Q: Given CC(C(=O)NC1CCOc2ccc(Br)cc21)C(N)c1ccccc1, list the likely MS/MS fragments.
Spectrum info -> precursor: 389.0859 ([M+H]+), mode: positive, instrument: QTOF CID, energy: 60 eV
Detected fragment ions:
tall, 30-100%: m/z 131.049 [C9H7O+] 132.057 [C9H8O+]
medium, 5-30%: m/z 79.055 [C6H7+] 104.062 [C8H8+] 106.065 [C7H8N+] 210.975 [C9H8BrO+]
short, 0-5%: m/z 77.039 [C6H5+] 91.054 [C7H7+] 103.055 [C8H7+]
CCS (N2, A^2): 186.3
